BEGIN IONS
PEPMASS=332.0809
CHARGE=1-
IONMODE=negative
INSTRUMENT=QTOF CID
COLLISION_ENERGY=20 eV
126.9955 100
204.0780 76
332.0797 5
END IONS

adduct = [M-H]-
formula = C16H16ClN3O3
fragments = 204.0780 C10H10N3O2-; 126.9955 C6H4ClO-
groups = amide; benzene ring; pyrrolidine; pyrimidine; aryl chloride
smiles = Cc1cc(C(=O)N2CCC(Oc3cccc(Cl)c3)C2)nc(O)n1
